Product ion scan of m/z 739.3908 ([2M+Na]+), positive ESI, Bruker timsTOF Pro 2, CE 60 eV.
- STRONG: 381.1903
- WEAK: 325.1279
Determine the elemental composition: C19H26N4O3
Formula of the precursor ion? C38H52N8NaO6+
Annotated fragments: 381.1903 C19H26N4NaO3+
Rings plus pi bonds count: 9
Assigned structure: Cc1cc(C(=O)NCC2CC(=O)N(C(C)(C)C)C2c2cnn(C)c2)co1
